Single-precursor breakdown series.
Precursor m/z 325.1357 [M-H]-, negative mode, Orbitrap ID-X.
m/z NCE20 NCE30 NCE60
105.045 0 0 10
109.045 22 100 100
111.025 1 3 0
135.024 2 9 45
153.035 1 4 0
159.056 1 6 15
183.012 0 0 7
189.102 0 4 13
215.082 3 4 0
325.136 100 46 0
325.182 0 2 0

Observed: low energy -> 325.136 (C19H18FN2O2-) base peak; high energy -> 109.045 (C7H6F-) base peak.
{"fragments": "189.102 C11H13N2O-, 159.056 C9H7N2O-, 109.045 C7H6F-", "formula": "C19H19FN2O2", "smiles": "O=C(Cc1ccc(F)cc1)Nc1ccc(N2CCCCC2=O)cc1", "name": "2-(4-fluorophenyl)-N-[4-(2-oxopiperidin-1-yl)phenyl]acetamide"}
